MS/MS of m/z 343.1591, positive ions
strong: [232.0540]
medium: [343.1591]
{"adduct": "[M+H]+", "formula": "C18H22N4OS", "smiles": "c1(SCC(=O)N2CCC(C3CC3)C2)nncn1-c1ccc(C)cc1", "instrument": "Orbitrap ID-X", "collision_energy": "NCE 20%"}
